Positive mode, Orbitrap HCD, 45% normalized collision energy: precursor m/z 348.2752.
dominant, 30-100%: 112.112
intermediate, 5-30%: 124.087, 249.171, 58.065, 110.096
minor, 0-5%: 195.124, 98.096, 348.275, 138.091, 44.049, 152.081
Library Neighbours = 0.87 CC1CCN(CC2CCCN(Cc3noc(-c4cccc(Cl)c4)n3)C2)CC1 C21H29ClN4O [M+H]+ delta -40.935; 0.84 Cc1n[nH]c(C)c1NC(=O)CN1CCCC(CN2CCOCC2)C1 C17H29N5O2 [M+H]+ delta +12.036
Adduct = [M+H]+
Formula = C19H33N5O
Rdbe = 6
Groups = amide, tertiary amine, piperidine, pyrazole
Smiles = Cc1cc(NC(=O)CN2CCCC(CN3CCCCCC3)C2)n(C)n1
Name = 2-{3-[(azepan-1-yl)methyl]piperidin-1-yl}-N-(1,3-dimethyl-1H-pyrazol-5-yl)acetamide
